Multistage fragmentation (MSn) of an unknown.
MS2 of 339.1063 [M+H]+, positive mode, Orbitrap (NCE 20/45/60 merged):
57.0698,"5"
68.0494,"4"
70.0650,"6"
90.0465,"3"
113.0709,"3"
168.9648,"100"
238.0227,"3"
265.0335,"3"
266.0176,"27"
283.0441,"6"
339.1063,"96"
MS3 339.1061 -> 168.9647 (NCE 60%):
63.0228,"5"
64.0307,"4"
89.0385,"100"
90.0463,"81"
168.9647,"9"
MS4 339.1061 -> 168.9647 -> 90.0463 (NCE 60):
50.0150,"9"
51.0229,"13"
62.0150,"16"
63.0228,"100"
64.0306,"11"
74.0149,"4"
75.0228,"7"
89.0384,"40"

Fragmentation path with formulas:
C16H24BrN2O+ -(C9H18N2O)-> C7H6Br+ -(Br)-> C7H6+
1. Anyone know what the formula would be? C16H23BrN2O
2. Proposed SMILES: c1(CN2CCC(C(=O)NC(C)(C)C)C2)ccccc1Br
